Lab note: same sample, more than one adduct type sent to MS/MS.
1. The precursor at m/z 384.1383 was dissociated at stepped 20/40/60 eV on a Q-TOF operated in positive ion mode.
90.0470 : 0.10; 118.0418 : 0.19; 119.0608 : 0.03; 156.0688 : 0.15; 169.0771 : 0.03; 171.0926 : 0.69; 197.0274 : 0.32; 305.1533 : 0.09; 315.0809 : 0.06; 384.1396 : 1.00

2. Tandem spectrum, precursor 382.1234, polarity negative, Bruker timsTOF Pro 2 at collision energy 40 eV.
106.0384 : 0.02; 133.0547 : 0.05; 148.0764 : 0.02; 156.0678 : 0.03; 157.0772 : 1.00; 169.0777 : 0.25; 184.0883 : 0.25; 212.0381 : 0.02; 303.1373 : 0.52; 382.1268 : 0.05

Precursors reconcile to 383.1310 from 384.1383 as [M+H]+; 383.1307 from 382.1234 as [M-H]-.
Question: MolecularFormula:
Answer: C20H21N3O3S
Question: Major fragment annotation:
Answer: from the [M+H]+ precursor, 305.1533 C19H19N3O+, 197.0274 C9H9O3S+, 171.0926 C11H11N2+, 169.0771 C11H9N2+, 90.0470 C7H6+
Question: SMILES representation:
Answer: CS(=O)(=O)Cc1cccc(C(=O)N2CCCC2c2nc3ccccc3[nH]2)c1
